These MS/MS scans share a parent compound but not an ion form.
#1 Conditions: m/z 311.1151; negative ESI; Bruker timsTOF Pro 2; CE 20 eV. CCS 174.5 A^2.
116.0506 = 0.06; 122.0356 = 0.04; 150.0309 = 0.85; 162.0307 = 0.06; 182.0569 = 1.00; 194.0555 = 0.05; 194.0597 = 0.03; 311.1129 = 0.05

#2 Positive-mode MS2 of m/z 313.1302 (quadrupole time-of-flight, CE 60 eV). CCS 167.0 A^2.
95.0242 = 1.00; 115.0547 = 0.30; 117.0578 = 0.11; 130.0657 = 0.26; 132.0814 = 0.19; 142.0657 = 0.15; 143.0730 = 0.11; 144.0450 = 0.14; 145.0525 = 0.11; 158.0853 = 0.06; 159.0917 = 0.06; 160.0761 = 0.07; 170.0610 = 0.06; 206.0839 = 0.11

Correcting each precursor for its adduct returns 312.1224 from 311.1151 as [M-H]-, 312.1229 from 313.1302 as [M+H]+.
Neutral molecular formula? C16H16N4O3. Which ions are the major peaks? from the [M-H]- precursor, 194.0555 C8H8N3O3-, 182.0569 C7H8N3O3-, 162.0307 C7H4N3O2-, 150.0309 C6H4N3O2-, 116.0506 C8H6N-. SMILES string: COC(=O)C(Cc1c[nH]c2ccccc12)NC(=O)c1cc[nH]n1.
